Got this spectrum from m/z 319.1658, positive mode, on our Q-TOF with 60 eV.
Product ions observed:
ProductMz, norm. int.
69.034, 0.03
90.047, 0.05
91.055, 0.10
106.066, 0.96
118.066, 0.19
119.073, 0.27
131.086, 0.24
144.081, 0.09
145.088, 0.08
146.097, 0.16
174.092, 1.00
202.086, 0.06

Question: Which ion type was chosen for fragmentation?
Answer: [M+H]+
Question: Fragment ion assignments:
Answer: 174.092 C11H12NO+, 146.097 C10H12N+, 144.081 C10H10N+, 131.086 C10H11+, 119.073 C8H9N+, 118.066 C8H8N+, 106.066 C7H8N+, 91.055 C7H7+
Question: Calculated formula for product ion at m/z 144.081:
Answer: C10H10N+
Question: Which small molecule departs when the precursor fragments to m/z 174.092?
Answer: C6H11NO3
Question: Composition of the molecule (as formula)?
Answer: C17H22N2O4
Question: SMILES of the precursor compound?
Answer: CCN(CCC(=O)O)C(=O)Cc1ccc(N2CCCC2=O)cc1
